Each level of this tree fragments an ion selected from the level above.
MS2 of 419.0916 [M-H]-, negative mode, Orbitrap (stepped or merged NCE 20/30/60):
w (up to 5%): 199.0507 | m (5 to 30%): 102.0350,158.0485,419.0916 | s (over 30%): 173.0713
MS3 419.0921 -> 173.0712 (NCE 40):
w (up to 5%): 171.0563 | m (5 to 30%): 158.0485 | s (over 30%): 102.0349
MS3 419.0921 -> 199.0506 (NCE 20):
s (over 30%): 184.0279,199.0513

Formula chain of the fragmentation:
C22H16ClN4O3- -(C12H7ClN2O2)-> C10H9N2O-
C22H16ClN4O3- -(C11H9ClN2O)-> C11H7N2O2-
{"formula": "C22H17ClN4O3", "smiles": "Cn1nc(CC(=O)Nc2ccc(Oc3ccncc3)c(Cl)c2)c2ccccc2c1=O"}
